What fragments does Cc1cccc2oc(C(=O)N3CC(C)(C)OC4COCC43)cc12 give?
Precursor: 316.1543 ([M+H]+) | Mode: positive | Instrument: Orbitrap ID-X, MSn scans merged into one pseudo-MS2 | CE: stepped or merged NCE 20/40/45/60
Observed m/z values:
# >30%
95.0492	103.0542	159.0441	316.1545
# 5-30%
51.0229	77.0386	145.0648	187.1118
